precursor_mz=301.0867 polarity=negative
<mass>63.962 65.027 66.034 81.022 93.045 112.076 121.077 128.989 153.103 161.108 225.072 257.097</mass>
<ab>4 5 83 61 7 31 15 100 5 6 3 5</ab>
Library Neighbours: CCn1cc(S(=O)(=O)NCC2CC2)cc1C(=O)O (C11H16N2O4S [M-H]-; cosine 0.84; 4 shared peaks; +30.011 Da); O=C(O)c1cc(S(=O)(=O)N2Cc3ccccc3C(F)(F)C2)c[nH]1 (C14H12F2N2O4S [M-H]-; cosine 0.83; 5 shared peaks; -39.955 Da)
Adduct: [M-H]-
Candidate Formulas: C12H18N2O5S (+1.1 ppm), C12H16ClFN4O2 (-2.0 ppm), C13H20ClN2O2P (-3.7 ppm), C13H11FN6O2 (+4.1 ppm); 58 CHNOPSFCl formulas within 10 ppm
Formula: C12H18N2O5S
Smiles: c1c(S(=O)(=O)NCC2(CCOC)CC2)c[nH]c1C(=O)O
Instrument: Bruker timsTOF Pro 2
Collision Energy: 40 eV
Ccs: 165.9
